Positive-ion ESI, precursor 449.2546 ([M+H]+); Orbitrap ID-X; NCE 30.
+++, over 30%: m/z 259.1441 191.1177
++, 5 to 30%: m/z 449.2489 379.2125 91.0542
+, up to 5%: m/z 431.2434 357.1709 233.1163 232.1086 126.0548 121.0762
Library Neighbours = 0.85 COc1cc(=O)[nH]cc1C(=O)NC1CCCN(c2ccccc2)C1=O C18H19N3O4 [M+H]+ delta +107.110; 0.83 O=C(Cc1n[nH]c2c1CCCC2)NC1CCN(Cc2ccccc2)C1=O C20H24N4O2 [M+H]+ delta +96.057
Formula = C26H32N4O3
Groups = amide; lactam; aniline nitrogen; benzene ring; piperazine
Smiles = Cc1cccc(N2CCN(C(=O)C3CC(=O)N(c4cccc(NC(=O)C(C)C)c4)C3)CC2)c1
Name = 2-METHYL-N-(3-{4-[4-(3-METHYLPHENYL)PIPERAZINE-1-CARBONYL]-2-OXOPYRROLIDIN-1-YL}PHENYL)PROPANAMIDE
